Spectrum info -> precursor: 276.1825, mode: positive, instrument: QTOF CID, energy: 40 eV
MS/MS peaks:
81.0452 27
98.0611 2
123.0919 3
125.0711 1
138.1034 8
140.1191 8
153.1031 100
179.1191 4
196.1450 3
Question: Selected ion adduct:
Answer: [M+H]+
Question: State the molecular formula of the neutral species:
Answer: C14H21N5O
Question: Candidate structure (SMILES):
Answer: CCc1nnc(C2CCCN(Cc3ccn[nH]3)C2C)o1
